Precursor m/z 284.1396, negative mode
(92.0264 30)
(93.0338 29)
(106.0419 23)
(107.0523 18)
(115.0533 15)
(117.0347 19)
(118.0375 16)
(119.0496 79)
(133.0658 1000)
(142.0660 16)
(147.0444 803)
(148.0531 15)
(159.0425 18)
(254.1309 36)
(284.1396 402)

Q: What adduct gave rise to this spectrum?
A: [M-H]-
Q: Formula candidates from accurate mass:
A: C13H23ClF3N (-0.8 ppm), C11H19F4N3O (+1.6 ppm), C16H19N3O2 (-3.0 ppm), C10H25Cl2N5 (-6.4 ppm), C8H20FN5O5 (+7.1 ppm); 21 CHNOPSFCl formulas within 10 ppm
Q: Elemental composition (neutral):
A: C16H19N3O2
Q: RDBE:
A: 9
Q: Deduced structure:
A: Cc1nn(C)c(C)c1NC(=O)C1COc2ccccc2C1
Q: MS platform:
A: Bruker timsTOF Pro 2
Q: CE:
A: 20/40/60 eV combined
Q: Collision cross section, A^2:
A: 172.8
